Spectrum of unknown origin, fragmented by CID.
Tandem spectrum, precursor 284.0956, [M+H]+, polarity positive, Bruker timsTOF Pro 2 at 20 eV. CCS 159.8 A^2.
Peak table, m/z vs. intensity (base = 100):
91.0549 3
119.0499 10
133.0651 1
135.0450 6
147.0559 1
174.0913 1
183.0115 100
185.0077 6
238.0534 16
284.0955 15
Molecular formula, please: C13H17NO4S
Q: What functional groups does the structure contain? sulfonamide, benzene ring
Proposed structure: CCOC1CN(S(=O)(=O)c2cccc3c2OCC3)C1
